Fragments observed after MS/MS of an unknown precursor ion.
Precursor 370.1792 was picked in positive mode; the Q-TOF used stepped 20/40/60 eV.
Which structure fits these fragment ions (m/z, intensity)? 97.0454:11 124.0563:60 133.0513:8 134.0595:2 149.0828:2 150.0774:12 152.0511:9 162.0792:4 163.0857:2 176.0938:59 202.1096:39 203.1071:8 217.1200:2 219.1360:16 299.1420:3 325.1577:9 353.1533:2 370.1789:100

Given [M+H]+, one obtains M = 370.1792 - 1.0073 = 369.1719 Da.
Elemental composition C18H20FN7O (+1.6 ppm, RDBE 12), picked from 63 formulas within 10 ppm.
Going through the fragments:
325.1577 C17H18FN6+, loss of formamide (or NH3 + CO) (CH3NO)
299.1420 C15H16FN6+, loss of C3H5NO
152.0511 C8H7FNO+, loss of C10H14N6
150.0774 C6H8N5+, loss of C12H13FN2O
133.0513 C6H5N4+, loss of C12H16FN3O
124.0563 C7H7FN+, loss of C11H14N6O
97.0454 C6H6F+, loss of C12H15N7O
Substructures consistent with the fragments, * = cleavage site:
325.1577 *C(c1ccc(F)cc1)N1CCN(c2ncnc3c2cnn3C)CC1
152.0511 *C(C(N)=O)c1ccc(F)cc1
150.0774 *N(*)c1ncnc2c1cnn2C
133.0513 *c1ncnc2c1cnn2C
Final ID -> Cn1ncc2c(N3CCN(C(C(N)=O)c4ccc(F)cc4)CC3)ncnc21 | C18H20FN7O
